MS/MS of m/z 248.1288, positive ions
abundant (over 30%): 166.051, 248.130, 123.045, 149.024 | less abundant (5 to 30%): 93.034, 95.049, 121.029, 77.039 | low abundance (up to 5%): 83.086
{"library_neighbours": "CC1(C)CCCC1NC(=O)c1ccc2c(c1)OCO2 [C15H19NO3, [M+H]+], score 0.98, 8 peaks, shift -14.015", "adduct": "[M+H]+", "candidate_formulas": "C14H17NO3 (+2.8 ppm), C9H18ClN5O (+6.2 ppm), C8H18N5O2P (+6.9 ppm); 9 CHNOPSFCl formulas within 10 ppm", "formula": "C14H17NO3", "fragments": "166.051 C8H8NO3+; 149.024 C8H5O3+; 123.045 C7H7O2+", "diagnostic_ions": "77.039 = phenyl", "rdbe": "7", "smiles": "c1cc2c(cc1C(=O)NC1CCCC1C)OCO2", "instrument": "Bruker timsTOF Pro 2", "collision_energy": "20/40/60 eV combined", "ccs": "157.7"}
